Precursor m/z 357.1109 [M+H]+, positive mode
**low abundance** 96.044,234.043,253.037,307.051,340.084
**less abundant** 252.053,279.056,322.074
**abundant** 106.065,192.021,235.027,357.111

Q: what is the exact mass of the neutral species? 356.1040
Which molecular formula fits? C18H17ClN4O2
Q: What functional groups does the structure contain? amide, methoxy, benzene ring, pyridine, aryl chloride
Deduced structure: COc1cc2c(NC(C)c3ccccn3)c(C(N)=O)cnc2cc1Cl
Instrument: Orbitrap ID-X
Collision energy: merged NCE 20/45/60
